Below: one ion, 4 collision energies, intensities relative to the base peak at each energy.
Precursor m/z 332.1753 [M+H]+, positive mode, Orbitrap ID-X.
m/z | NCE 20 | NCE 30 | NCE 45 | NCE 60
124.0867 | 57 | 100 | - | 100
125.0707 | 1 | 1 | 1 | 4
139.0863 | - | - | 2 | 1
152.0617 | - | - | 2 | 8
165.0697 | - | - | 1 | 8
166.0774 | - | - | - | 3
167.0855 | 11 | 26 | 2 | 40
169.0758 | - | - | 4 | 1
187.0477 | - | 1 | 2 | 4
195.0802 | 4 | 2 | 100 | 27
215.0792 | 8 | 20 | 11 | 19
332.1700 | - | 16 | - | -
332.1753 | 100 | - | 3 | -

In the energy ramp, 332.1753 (C21H22N3O+) starts as the base peak and 124.0867 (C6H10N3+) ends as it.
{"fragments": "167.0855 C13H11+, 124.0867 C6H10N3+", "formula": "C21H21N3O", "smiles": "Cc1cc(C)nc(NC(=O)CC(c2ccccc2)c2ccccc2)n1"}
